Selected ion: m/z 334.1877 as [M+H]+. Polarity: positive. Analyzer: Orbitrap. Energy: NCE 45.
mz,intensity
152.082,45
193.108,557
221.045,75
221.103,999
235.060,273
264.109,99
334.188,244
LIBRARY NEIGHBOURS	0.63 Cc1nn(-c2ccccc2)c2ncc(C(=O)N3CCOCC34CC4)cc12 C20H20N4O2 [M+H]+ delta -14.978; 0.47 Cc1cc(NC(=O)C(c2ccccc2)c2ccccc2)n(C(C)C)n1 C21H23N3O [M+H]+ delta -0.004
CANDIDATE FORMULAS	C8H25ClFN9O2 (+0.1 ppm), C16H23N5O3 (+1.0 ppm), C12H27F3N3O2P (+3.4 ppm), C14H28N3O4P (-4.0 ppm), C15H28ClN3O3 (-4.5 ppm); 13 CHNOPSFCl formulas within 5 ppm
FORMULA	C16H23N5O3
FRAGMENTS	264.109 C11H14N5O3+
SMILES	Cc1cn2c3c(=O)n(CCC(C)C)c(=O)n(C)c3nc2n1CCO
NAME	8-(2-hydroxyethyl)-3-isopentyl-1,7-dimethyl-1H-imidazo[2,1-f]purine-2,4(3H,8H)-dione
